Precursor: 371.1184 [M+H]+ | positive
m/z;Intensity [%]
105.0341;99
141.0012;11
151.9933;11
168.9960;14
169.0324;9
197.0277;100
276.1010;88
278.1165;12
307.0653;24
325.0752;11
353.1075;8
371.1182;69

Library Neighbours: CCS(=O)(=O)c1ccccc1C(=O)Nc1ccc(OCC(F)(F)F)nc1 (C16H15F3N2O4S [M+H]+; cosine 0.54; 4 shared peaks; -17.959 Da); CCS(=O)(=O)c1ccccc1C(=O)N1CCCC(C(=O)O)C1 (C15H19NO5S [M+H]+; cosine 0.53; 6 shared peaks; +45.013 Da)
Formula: C18H18N4O3S
Smiles: CCS(=O)(=O)c1cccc(C(=O)Nc2cccc(-c3ncn(C)n3)c2)c1
Instrument: Bruker timsTOF Pro 2
Collision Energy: 40 eV
Ccs: 182.7
